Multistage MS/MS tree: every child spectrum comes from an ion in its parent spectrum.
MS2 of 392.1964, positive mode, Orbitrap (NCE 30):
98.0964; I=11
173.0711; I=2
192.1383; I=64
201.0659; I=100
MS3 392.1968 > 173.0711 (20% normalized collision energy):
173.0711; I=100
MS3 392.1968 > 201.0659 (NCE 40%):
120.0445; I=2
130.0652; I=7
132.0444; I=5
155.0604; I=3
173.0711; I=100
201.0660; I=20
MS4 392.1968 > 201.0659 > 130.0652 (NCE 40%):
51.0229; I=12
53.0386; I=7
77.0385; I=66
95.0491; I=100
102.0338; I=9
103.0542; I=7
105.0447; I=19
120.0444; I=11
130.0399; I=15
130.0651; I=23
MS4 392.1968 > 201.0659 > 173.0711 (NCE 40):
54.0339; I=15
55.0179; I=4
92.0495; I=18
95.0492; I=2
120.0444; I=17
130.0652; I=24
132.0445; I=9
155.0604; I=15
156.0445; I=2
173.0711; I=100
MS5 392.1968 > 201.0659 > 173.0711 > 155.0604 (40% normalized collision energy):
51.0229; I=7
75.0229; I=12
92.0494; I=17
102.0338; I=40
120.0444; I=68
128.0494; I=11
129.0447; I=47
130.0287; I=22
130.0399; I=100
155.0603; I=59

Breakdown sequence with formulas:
C23H26N3O3+ -(C13H17NO2)-> C10H9N2O+
C23H26N3O3+ -(C12H17NO)-> C11H9N2O2+ -(C2HNO2)-> C9H8N+
C23H26N3O3+ -(C12H17NO)-> C11H9N2O2+ -(CO)-> C10H9N2O+ -(H2O)-> C10H7N2+
PRECURSOR_TYPE: [M+H]+
Which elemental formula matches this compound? C23H25N3O3
Deduced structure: C(CC(=O)N1CCC(COc2ccccc2)CC1)c1nc2ccccc2c(=O)[nH]1
